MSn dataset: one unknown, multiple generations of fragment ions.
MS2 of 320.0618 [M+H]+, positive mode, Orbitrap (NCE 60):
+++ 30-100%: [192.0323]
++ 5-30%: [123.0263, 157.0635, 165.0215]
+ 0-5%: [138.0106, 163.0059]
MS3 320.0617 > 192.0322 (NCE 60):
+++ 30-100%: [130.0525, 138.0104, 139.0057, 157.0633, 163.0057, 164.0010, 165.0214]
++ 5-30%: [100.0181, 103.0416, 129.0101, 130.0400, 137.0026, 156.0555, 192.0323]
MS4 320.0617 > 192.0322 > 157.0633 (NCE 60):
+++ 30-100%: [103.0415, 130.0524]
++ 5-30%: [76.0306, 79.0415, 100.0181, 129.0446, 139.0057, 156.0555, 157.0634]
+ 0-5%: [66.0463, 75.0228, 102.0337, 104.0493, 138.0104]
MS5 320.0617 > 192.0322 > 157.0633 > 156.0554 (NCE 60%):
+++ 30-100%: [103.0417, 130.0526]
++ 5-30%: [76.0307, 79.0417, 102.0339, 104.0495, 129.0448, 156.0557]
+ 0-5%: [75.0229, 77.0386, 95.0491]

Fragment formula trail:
C15H15ClN3OS+ -(C6H8OS)-> C9H7ClN3+ -(Cl)-> C9H7N3+ -(H)-> C9H6N3+
{"formula": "C15H14ClN3OS", "smiles": "OC(CCNc1ncnc2ccc(Cl)cc12)c1ccsc1"}
